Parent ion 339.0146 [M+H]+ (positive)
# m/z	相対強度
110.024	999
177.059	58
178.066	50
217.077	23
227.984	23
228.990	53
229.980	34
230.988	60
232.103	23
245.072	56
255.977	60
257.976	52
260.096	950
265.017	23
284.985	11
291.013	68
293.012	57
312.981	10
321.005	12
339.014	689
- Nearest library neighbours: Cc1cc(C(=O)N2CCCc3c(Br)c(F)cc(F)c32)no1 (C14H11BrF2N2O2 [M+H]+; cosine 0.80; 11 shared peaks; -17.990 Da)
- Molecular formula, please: C14H12BrFN2O2
- Which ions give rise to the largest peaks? 291.013 C13H12BrN2O+; 260.096 C14H13FN2O2+; 255.977 C10H8BrFNO+; 177.059 C10H8FNO+; 110.024 C5H4NO2+
- Which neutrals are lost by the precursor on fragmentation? Br (a bromine radical) to 260.096
- Top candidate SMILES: Cc1cc(C(=O)N2CCCc3cc(Br)cc(F)c32)no1
- Instrument: Bruker timsTOF Pro 2
- CE: 20 eV
- Collision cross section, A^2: 161.9
